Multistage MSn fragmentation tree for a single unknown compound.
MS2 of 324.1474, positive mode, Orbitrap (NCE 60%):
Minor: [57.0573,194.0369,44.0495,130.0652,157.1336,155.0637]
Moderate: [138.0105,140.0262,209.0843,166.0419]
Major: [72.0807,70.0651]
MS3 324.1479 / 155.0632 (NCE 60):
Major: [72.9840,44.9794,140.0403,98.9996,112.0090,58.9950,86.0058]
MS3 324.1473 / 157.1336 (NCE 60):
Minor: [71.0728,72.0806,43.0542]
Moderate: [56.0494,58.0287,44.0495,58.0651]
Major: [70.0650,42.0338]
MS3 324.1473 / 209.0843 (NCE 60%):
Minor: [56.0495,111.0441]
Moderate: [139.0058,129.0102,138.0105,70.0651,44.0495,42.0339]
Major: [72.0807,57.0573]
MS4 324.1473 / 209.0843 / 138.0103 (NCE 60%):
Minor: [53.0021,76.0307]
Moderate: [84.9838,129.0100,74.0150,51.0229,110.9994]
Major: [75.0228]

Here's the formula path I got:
C16H23ClN3O2+, minus C8H6ClNO gives C8H17N2O+
C16H23ClN3O2+, minus C5H9NO2 gives C11H14ClN2+, minus C4H9N gives C7H5ClN+
{"adduct": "[M+H]+", "formula": "C16H22ClN3O2", "name": "2-{[1-(2-chlorophenyl)-2-oxopyrrolidin-3-yl](methyl)amino}-N-(propan-2-yl)acetamide", "smiles": "CC(C)NC(=O)CN(C)C1CCN(c2ccccc2Cl)C1=O"}
